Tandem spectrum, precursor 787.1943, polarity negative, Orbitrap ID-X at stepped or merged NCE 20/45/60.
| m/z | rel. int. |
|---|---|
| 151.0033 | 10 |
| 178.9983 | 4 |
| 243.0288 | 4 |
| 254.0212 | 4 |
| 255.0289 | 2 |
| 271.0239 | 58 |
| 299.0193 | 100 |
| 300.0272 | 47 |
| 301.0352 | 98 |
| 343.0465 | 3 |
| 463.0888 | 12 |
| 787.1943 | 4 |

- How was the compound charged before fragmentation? [M-H]-
- What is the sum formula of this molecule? C33H40O22
- What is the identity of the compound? Quercetin 3-O-beta-D-glucose-7-O-beta-D-gentiobioside
- Assigned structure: O=c1c(OC2OC(CO)C(O)C(O)C2O)c(-c2ccc(O)c(O)c2)oc2cc(OC3OC(COC4OC(CO)C(O)C(O)C4O)C(O)C(O)C3O)cc(O)c12
